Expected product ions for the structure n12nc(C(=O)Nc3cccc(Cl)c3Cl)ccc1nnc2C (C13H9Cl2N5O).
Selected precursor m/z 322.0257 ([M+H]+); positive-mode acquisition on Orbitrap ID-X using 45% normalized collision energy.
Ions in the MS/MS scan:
57.0446 5
94.0399 2
95.0476 4
123.9946 3 C6H3ClN+
132.9604 6
135.0663 91 C6H7N4+
159.9713 100 C6H4Cl2N+
187.9662 42 C7H4Cl2NO+
205.9765 3
322.0254 4 C13H10Cl2N5O+
